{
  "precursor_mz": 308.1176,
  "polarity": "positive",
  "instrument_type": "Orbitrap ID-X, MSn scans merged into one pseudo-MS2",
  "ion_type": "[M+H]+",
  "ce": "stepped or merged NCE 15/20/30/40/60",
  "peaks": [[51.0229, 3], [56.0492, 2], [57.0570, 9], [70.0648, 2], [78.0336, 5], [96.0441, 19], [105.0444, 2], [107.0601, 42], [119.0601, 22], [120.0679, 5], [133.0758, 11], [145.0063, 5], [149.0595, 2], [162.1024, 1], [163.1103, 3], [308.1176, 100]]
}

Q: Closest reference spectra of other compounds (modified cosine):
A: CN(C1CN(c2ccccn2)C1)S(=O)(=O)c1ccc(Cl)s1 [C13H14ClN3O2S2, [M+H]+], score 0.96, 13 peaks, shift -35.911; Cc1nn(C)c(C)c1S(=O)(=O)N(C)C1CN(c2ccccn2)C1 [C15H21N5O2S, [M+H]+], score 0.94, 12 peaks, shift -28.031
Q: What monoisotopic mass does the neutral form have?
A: 307.1103
Q: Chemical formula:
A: C13H17N5O2S
Q: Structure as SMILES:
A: n1ccccc1N1CC(N(C)S(=O)(=O)c2cnn(C)c2)C1
